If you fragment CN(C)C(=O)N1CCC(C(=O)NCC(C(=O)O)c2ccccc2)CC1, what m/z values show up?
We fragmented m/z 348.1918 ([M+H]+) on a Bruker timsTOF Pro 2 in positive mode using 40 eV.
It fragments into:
> 79.055: 12 (C6H7+)
> 84.081: 29 (C5H10N+)
> 103.055: 100 (C8H7+)
> 107.049: 45 (C7H7O+)
> 112.076: 81 (C6H10NO+)
> 120.081: 19 (C8H10N+)
> 128.071: 14 (C6H10NO2+)
> 131.049: 45 (C9H7O+)
CCS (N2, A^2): 180.2
